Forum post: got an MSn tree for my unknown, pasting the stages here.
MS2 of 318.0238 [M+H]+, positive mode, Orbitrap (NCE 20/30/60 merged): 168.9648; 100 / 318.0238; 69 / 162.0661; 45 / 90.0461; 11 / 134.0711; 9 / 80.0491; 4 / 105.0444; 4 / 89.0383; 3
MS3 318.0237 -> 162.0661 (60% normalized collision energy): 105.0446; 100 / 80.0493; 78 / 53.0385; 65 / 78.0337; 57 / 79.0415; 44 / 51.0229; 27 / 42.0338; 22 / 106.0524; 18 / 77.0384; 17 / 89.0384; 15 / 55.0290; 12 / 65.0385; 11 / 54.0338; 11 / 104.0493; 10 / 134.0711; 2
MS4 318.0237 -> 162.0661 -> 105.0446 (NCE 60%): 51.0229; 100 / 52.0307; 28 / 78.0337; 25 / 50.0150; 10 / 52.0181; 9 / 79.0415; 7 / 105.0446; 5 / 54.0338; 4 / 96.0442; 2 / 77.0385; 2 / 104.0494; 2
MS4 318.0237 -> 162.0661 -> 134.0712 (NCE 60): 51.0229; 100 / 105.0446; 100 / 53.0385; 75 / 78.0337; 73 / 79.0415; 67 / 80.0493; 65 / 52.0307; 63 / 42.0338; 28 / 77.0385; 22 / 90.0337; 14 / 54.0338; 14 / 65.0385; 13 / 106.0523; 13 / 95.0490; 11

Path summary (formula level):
C14H13BrN3O+ -(C6H5Br)-> C8H8N3O+ -(C2H3NO)-> C6H5N2+
C14H13BrN3O+ -(C6H5Br)-> C8H8N3O+ -(CO)-> C7H8N3+
- Chemical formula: C14H12BrN3O
- SMILES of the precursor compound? c1(-c2ccco2)cc(NCc2ccc(Br)cc2)n[nH]1
